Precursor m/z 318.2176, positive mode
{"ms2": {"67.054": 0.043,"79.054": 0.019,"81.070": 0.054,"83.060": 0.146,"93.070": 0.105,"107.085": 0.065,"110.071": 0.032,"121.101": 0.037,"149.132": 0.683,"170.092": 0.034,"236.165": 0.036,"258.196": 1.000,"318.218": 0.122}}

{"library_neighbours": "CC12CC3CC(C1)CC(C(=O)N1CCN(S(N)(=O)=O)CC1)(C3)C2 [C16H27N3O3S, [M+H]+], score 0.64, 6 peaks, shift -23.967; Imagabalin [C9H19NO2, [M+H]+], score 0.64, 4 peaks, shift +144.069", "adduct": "[M+H]+", "neutral_mass": "317.2103", "candidate_formulas": "C18H27N3O2 (0.0 ppm), C13H28ClN7 (+2.7 ppm), C15H28FN3O3 (-3.6 ppm), C13H27F4N3O (+4.1 ppm), C11H24FN9O (+4.9 ppm); 7 CHNOPSFCl formulas within 5 ppm", "formula": "C18H27N3O2", "precursor_ion": "C18H28N3O2+", "fragments": "258.196 C16H24N3+, 149.132 C11H17+, 107.085 C8H11+, 93.070 C7H9+, 83.060 C4H7N2+", "smiles": "COC(=O)C(CC1C=NC=N1)NCC12CC3CC(CC(C3)C1)C2", "name": "M2 ion channel blocker", "instrument": "Orbitrap ID-X", "collision_energy": "NCE 45%"}
